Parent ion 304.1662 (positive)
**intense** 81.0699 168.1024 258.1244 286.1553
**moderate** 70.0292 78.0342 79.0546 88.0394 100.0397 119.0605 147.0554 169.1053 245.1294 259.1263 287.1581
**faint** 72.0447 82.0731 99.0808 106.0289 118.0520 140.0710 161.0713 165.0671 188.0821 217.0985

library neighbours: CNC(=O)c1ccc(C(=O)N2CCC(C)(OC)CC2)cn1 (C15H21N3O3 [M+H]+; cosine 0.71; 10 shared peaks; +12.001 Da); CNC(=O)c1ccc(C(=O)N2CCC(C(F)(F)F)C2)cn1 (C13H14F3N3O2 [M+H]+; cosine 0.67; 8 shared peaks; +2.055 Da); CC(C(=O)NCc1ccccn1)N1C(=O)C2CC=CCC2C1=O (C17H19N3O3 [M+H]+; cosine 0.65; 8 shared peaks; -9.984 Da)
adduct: [M+H]+
neutral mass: 303.1583
formula: C16H21N3O3
fragments: 286.1553 C16H20N3O2+, 168.1024 C9H14NO2+, 81.0699 C6H9+
smiles: CNC(=O)c1ccc(C(=O)N2CCOC(C3CCC3)C2)cn1
instrument: Bruker timsTOF Pro 2
collision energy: 40 eV
ccs: 180.2
